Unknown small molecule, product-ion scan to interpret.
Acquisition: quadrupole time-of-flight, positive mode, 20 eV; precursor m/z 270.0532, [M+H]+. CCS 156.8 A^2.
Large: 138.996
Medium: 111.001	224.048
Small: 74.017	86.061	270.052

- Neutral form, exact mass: 269.0455
- formula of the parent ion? C12H13ClNO4+
- Identify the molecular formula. C12H12ClNO4
- What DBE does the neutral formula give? 7
- Which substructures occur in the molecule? carboxylic acid; amide; benzene ring; morpholine; aryl chloride
- Please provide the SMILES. O=C(O)C1COCCN1C(=O)c1cccc(Cl)c1
- Structure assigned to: 4-(3-chlorobenzoyl)morpholine-3-carboxylic acid
